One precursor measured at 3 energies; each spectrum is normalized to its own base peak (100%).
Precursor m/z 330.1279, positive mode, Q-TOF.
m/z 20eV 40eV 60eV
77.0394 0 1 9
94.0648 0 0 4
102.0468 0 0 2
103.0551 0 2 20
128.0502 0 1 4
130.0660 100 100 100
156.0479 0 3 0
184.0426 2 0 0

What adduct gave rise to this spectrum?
[M+H]+
Assign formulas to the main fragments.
130.0660 C9H8N+
MolecularFormula:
C17H19N3O2S
SMILES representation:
CC12CCC(=O)N1C(C(=O)NCc1cc3ccccc3[nH]1)CS2
